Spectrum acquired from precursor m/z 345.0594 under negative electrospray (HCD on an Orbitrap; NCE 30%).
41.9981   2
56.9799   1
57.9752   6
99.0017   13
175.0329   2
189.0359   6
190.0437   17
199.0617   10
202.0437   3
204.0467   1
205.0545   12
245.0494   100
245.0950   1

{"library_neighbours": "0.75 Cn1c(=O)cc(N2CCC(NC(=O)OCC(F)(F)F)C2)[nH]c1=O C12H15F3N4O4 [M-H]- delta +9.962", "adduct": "[M-H]-", "candidate_formulas": "C14H14N6OS2 (-1.1 ppm), C13H10N6O6 (+1.4 ppm), C18H15FO4S (-2.4 ppm), C14H6N10O2 (-2.4 ppm); 58 CHNOPSFCl formulas within 5 ppm", "formula": "C14H14N6OS2", "fragments": "245.0494 C11H9N4OS-, 205.0545 C9H9N4S-, 202.0437 C10H8N3S-, 190.0437 C9H8N3S-, 99.0017 C3H3N2S-, 57.9752 CNS-", "smiles": "s1ccnc1NC(=O)CSc1nnc(-c2ccc(C)cc2)n1N"}
